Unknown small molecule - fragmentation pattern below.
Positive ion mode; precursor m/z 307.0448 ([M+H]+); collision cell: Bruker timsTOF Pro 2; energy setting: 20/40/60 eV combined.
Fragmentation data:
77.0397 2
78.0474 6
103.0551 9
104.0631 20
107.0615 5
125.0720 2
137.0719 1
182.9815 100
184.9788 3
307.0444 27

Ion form [M+H]+; neutral M computed as 307.0448 - 1.0073 = 306.0375.
Allowing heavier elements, C14H15BrN2O fits at +2.4 ppm (RDBE 8).
Fragment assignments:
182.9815 C8H8Br+, loss of C6H8N2O
107.0615 C6H7N2+, loss of C8H9BrO
104.0631 C8H8+, loss of C6H8BrN2O
103.0551 C8H7+, loss of C6H9BrN2O
Our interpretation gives (6-{[(2-bromo-4-methylphenyl)methyl]amino}pyridin-3-yl)methanol (C14H15BrN2O): Cc1ccc(CNc2ccc(CO)cn2)c(Br)c1
